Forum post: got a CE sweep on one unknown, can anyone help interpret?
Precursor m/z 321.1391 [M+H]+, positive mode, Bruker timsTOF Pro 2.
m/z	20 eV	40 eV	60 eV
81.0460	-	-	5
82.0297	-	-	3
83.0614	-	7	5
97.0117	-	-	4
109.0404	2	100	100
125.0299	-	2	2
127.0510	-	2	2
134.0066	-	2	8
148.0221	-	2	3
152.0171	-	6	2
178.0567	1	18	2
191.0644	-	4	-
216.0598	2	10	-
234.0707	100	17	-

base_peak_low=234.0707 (C11H12N3OS+); base_peak_high=109.0404 (C5H5N2O+)
1. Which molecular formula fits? C15H20N4O2S
2. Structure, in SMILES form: Cn1ccnc1C(=O)NCC(c1cccs1)N1CCOCC1
